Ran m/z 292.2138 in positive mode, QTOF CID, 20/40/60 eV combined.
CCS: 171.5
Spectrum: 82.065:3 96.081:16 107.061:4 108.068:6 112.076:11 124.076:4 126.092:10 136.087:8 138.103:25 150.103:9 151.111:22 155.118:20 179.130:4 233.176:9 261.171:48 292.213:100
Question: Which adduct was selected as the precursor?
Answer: [M+H]+
Question: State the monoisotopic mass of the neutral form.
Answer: 291.2059
Question: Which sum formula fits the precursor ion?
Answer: C15H26N5O+
Question: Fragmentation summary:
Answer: 261.171 C14H21N4O+; 233.176 C13H21N4+; 155.118 C8H15N2O+; 150.103 C8H12N3+; 138.103 C7H12N3+; 126.092 C7H12NO+; 112.076 C6H10NO+; 96.081 C6H10N+
Question: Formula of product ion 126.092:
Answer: C7H12NO+
Question: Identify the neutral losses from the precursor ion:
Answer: CH5N (methylamine) to 261.171
Question: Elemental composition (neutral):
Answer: C15H25N5O
Question: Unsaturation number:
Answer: 6
Question: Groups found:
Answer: amide; tertiary amine; aniline nitrogen; piperidine; pyrimidine
Question: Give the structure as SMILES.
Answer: c1(N(C)C)nc(C)cc(CN2CCC(C(=O)NC)CC2)n1
